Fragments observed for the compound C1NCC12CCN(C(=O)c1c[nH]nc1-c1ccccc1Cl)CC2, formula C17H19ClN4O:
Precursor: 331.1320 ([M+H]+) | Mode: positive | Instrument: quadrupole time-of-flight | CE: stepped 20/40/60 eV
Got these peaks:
BEGIN PEAKS
101.0394[2%]
127.1239[81%] [C7H15N2+]
128.0509[3%] [C9H6N+]
149.0181[4%]
150.0108[11%]
162.0104[2%] [C9H5ClN+]
178.0058[13%]
205.0170[100%] [C10H6ClN2O+]
206.0153[2%]
331.1306[3%]
END PEAKS
Collision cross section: 200.4
